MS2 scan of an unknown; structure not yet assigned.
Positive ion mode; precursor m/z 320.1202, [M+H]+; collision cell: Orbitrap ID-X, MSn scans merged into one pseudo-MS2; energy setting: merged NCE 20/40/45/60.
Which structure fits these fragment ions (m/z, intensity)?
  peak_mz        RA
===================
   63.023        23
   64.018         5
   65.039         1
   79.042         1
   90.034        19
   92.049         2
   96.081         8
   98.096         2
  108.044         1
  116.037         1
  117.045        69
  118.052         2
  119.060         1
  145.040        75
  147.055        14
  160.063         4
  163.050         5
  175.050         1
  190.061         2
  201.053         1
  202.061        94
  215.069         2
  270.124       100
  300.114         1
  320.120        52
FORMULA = C16H15F2N3O2
SMILES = O=C(c1cc2ccncc2c(=O)[nH]1)N1CCC2(CC1)CC2(F)F
NAME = 3-{1,1-difluoro-6-azaspiro[2.5]octane-6-carbonyl}-2,7-naphthyridin-1-ol
